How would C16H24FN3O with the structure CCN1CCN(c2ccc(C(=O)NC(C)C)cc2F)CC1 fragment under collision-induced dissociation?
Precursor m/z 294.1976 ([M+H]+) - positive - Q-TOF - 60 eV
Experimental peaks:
strong (>30%): 91.0546 109.0454 [C7H6F+] 111.0482 [C6H6FN+] 117.0576 [C8H7N+] 118.0653 [C8H8N+] 136.0561 [C8H7FN+] 137.0636 [C8H8FN+] 138.0718 [C8H9FN+] 181.0774 [C9H10FN2O+] 223.1245 [C12H16FN2O+]
medium (5-30%): 77.0387 [C6H5+] 103.0179 [C7H3O+] 112.0554 [C6H7FN+] 116.0498 [C8H6N+] 125.0516 [C6H6FN2+] 150.0351 [C8H5FNO+] 164.0511 [C9H7FNO+] 167.0623 [C8H8FN2O+] 207.0930 [C11H12FN2O+]
Collision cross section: 181.7
